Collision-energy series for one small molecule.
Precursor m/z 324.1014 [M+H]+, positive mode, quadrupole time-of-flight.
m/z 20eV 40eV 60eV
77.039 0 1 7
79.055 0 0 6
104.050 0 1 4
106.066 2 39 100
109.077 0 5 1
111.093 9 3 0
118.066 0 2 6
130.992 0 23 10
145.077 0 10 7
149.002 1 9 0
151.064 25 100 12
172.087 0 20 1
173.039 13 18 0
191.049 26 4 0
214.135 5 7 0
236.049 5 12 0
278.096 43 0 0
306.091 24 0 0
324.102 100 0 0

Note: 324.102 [C14H18N3O4S+] is the top peak at low CE, replaced by 106.066 [C7H8N+] once the energy is high.
fragments	306.091 C14H16N3O3S+, 278.096 C13H16N3O2S+, 236.049 C10H10N3O2S+, 151.064 C8H9NO2+, 130.992 C3H3N2O2S+, 106.066 C7H8N+
formula	C14H17N3O4S
smiles	CC(C)n1cnc(S(=O)(=O)Nc2cccc(CC(=O)O)c2)c1
